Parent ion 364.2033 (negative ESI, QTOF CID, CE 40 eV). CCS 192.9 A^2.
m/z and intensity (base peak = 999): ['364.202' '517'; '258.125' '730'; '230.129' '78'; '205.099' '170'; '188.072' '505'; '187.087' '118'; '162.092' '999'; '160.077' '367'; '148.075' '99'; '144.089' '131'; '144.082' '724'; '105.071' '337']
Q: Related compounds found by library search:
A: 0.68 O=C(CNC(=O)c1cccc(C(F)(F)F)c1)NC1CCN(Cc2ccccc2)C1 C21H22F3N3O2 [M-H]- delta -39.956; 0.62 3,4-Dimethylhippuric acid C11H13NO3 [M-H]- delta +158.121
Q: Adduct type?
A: [M-H]-
Q: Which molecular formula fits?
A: C22H27N3O2
Q: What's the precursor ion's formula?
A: C22H26N3O2-
Q: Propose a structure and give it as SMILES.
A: Cc1cc(C)cc(C(=O)NCC(=O)NCC2CCN(c3ccccc3)C2)c1
